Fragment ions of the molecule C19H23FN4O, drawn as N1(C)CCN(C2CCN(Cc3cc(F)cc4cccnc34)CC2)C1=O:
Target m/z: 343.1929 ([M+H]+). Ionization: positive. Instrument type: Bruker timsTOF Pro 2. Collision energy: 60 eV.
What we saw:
big peaks: [160.056]
mid-size peaks: [133.045; 134.042; 139.087; 140.050; 185.064]
small peaks: [159.048; 200.087]
CCS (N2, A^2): 178.6
